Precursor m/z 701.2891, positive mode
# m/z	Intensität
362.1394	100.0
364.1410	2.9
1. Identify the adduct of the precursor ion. [2M+Na]+
2. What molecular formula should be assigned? C18H18FN5O
3. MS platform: Bruker timsTOF Pro 2
4. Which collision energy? stepped 20/40/60 eV
5. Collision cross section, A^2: 263.6
